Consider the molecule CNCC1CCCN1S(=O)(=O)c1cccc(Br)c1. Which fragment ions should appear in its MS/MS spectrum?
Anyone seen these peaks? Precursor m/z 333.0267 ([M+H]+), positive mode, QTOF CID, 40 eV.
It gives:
{"mz": [82.0657, 83.0735, 84.0812, 96.0813, 98.0969, 154.9494, 172.9601, 182.9558, 218.9112, 247.9380, 301.9853], "abundance": [3, 3, 3, 3, 6, 100, 3, 11, 35, 6, 9]}
CCS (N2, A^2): 168.1
